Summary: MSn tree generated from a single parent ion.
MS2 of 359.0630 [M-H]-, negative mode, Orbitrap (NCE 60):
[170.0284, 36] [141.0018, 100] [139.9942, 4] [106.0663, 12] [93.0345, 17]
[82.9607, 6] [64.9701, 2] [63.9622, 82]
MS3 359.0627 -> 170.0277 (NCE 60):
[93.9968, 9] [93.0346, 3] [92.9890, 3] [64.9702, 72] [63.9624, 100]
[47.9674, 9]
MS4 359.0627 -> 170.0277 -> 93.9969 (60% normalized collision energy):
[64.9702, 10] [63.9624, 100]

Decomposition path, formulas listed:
C13H13F2N4O4S- -(C6H5F2N3O2)-> C7H8NO2S- -(C6H4)-> CH4NO2S-
What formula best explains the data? C13H14F2N4O4S. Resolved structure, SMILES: CN(Cc1ncnn1CC(F)F)S(=O)(=O)c1ccc(C(=O)O)cc1.
